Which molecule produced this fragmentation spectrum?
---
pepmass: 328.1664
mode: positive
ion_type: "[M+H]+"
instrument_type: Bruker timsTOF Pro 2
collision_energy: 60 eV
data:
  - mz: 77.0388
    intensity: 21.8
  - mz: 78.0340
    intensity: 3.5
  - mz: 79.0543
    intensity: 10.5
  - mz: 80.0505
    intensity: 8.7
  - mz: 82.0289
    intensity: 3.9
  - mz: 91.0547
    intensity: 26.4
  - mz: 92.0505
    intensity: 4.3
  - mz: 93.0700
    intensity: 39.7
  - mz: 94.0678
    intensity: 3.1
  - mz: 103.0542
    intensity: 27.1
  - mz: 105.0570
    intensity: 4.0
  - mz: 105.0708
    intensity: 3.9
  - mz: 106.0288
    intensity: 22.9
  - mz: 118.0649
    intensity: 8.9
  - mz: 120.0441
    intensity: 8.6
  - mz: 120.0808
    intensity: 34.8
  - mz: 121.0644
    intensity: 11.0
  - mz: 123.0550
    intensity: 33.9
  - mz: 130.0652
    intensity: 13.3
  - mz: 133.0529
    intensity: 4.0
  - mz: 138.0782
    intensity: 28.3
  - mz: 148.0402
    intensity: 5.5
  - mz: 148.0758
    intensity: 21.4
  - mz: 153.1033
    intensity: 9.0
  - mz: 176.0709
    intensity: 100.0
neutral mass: 327.1583
fragments: 176.0709 C10H10NO2+; 123.0550 C6H7N2O+; 120.0808 C8H10N+
formula: C18H21N3O3
groups: amide; methoxy; pyridine
smiles: CCN(C(=O)c1cc2c([nH]c1=O)CCCC2)c1ccc(OC)nc1
